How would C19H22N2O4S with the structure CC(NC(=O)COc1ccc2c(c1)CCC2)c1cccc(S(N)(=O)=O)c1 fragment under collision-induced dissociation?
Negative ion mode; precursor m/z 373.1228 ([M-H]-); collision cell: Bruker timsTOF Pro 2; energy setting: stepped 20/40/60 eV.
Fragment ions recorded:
mass/charge:
79.9811,131.0502,133.0665,182.0282,183.0358,197.0392,209.0394,211.0552,224.0288,239.0501,315.1185,373.1231
relative abundance:
6.1,9.4,52.2,10.0,9.1,13.0,9.4,4.9,4.7,5.7,13.6,100.0
ion:
H2NO2S-,C9H7O-,C9H9O-,C8H8NO2S-,C8H9NO2S-,C8H9N2O2S-,-,-,-,-,C17H19N2O2S-,C19H21N2O4S-
Collision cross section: 185.2
